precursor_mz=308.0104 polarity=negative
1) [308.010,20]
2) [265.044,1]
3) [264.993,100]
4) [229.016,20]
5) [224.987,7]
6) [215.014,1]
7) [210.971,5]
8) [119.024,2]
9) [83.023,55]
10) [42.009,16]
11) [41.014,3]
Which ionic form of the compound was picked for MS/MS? [M-H]-. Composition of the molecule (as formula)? C12H9Cl2N5O. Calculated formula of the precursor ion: C12H8Cl2N5O-. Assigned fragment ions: 210.971 C10H5Cl2O-, 83.023 CHN5-. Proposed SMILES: Clc1ccc(Cl)c(-c2ccc(CNc3nn[nH]n3)o2)c1. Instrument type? Orbitrap ID-X. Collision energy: NCE 30.
